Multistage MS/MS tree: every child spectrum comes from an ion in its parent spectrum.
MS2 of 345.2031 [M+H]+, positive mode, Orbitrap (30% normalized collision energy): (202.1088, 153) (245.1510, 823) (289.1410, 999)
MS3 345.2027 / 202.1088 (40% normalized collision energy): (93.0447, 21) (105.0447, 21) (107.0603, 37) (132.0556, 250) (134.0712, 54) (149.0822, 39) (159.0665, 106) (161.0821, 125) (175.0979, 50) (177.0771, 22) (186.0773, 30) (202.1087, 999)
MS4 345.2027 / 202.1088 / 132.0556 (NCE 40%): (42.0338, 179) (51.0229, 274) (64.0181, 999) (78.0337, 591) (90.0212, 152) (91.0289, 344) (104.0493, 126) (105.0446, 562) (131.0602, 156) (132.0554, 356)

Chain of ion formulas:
C17H25N6O2+, minus C7H13NO2 gives C10H12N5+, minus C3H6N2 gives C7H6N3+
FORMULA	C17H24N6O2
SMILES	c1(N2CCN(C(=O)OC(C)(C)C)CC2)cncc(-c2cnn(C)c2)n1
